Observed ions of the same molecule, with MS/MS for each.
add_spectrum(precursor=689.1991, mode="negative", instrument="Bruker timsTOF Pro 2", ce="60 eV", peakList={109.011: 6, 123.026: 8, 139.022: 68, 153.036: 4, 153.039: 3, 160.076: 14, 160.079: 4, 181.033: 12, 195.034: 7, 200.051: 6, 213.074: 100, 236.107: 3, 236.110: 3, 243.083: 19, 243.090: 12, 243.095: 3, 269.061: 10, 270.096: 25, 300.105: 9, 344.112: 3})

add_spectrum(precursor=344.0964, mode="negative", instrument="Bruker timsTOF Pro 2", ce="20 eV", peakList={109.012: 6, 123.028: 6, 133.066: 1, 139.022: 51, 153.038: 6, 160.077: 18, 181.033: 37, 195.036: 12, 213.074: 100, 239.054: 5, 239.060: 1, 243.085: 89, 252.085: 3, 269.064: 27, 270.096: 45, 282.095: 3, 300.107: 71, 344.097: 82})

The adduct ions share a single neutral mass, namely 345.1032 from 689.1991 as [2M-H]-, 345.1037 from 344.0964 as [M-H]-.
FORMULA	C18H19NO4S
FRAGMENTS	from the [M-H]- precursor, 300.107 C17H18NO2S-, 270.096 C16H16NOS-, 269.064 C16H13O2S-, 181.033 C9H9O2S-, 139.022 C7H7OS-
SMILES	Cc1ccc(CN(CC(=O)O)C(=O)c2cc3c(s2)CCOC3)cc1
